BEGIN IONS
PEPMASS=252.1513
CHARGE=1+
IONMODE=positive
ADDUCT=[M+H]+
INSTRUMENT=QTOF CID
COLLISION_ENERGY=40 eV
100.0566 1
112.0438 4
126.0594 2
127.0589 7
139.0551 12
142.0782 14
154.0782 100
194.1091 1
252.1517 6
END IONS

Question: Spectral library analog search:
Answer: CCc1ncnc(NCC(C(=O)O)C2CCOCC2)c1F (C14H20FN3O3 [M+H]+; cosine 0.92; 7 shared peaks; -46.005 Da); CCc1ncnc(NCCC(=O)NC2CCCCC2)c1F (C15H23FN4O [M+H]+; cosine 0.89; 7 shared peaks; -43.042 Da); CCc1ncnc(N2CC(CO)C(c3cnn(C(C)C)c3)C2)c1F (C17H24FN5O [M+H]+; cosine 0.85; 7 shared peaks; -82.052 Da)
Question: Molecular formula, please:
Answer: C13H18FN3O
Question: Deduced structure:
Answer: CCc1ncnc(N2CC3(CCOCC3)C2)c1F
Question: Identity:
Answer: 2-(6-ethyl-5-fluoropyrimidin-4-yl)-7-oxa-2-azaspiro[3.5]nonane
